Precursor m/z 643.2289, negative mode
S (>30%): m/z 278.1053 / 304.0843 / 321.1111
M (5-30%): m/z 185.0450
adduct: [2M-H]-
formula: C16H14N6O2
smiles: c1c(NC(=O)c2cccc(NC(N)=O)c2)cccc1-c1nnc[nH]1
instrument: Bruker timsTOF Pro 2
collision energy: stepped 20/40/60 eV
ccs: 241.9
